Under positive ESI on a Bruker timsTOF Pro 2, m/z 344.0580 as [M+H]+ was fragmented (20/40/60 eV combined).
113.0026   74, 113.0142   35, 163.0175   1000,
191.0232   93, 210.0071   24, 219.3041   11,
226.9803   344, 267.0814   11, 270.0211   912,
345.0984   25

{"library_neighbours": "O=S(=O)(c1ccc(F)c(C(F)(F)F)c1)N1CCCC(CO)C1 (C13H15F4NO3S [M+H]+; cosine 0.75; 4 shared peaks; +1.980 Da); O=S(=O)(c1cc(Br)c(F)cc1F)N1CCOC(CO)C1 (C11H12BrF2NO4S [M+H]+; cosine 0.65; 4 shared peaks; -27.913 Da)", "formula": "C12H13F4NO4S", "groups": "ester; sulfonamide; benzene ring; trifluoromethyl; aryl fluoride", "smiles": "FC(F)(F)c1cc(S(=O)(=O)N(C)CC(=O)OCC)ccc1F", "name": "ethyl 2-[N-methyl-4-fluoro-3-(trifluoromethyl)benzenesulfonamido]acetate"}
